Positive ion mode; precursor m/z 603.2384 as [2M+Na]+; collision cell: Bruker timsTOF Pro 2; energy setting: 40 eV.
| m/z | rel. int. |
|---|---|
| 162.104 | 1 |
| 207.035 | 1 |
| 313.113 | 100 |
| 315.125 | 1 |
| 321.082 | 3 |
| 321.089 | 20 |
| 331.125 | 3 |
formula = C13H17F3N2O2
fragments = 313.113 C13H17F3N2NaO2+
